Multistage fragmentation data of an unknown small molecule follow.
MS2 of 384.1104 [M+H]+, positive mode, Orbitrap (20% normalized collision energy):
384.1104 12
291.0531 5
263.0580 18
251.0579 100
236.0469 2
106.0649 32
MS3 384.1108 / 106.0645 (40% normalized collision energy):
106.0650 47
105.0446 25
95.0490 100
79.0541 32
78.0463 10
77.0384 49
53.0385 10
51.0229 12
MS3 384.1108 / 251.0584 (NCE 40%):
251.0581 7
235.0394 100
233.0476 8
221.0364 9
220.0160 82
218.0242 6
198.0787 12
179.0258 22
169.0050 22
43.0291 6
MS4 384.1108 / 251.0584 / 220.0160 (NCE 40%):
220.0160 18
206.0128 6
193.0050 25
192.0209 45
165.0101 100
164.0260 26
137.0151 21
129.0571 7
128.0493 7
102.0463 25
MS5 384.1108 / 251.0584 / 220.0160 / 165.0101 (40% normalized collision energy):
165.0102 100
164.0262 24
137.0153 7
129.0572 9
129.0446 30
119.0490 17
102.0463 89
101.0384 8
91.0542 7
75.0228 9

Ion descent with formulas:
C20H19ClN3O3+, minus C13H11ClN2O3 gives C7H8N+
C20H19ClN3O3+, minus C8H7NO gives C12H12ClN2O2+, minus CH5N gives C11H7ClNO2+, minus C2HNO gives C9H6ClO+
formula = C20H18ClN3O3
smiles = COc1ccc(-c2ccc(C=NNC(=O)CNc3ccccc3)o2)cc1Cl
